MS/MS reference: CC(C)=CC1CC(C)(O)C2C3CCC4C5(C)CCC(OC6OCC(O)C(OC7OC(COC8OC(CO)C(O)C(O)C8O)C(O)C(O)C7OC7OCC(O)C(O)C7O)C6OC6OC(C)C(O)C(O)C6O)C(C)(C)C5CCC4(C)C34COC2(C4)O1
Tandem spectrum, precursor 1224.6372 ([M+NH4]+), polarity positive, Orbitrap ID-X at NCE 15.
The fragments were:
+++ [above 30% of base peak]: 279.1085 295.1025 455.3542 [C30H47O3+] | ++ [5-30%]: 111.0437 [C6H7O2+] 309.1187
